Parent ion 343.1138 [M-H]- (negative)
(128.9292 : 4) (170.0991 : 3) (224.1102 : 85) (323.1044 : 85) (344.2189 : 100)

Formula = C15H21FN2O4S
Rdbe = 6
Groups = amide; alcohol; sulfonamide; benzene ring; aryl fluoride
Smiles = CCCC(O)CNC(=O)c1ccc(F)c(S(=O)(=O)NC2CC2)c1
Name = 3-(cyclopropylsulfamoyl)-4-fluoro-N-(2-hydroxypentyl)benzamide
Instrument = Bruker timsTOF Pro 2
Collision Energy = 20 eV
Ccs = 185.9
